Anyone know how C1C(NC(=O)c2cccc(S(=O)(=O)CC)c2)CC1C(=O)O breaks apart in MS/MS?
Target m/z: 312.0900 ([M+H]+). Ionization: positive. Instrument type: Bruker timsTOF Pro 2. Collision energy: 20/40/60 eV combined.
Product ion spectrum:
strong (>30%): 197.0274 294.0799
medium (5-30%): 76.0306 104.0259 122.9903 141.0008 168.9961 169.0324 199.0252 312.0892
weak (<5%): 71.0488 77.0380 91.0541 92.0259 94.9949 99.0442 113.0057 123.9979 157.0880
Ion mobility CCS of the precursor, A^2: 176.2
